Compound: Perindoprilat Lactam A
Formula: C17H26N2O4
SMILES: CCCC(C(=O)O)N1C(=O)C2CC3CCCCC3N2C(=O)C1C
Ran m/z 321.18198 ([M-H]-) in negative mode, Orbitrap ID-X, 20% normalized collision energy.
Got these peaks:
206.11804 (145, C12H16NO2-), 277.19171 (123, C16H25N2O2-), 321.18185 (999, C17H25N2O4-)
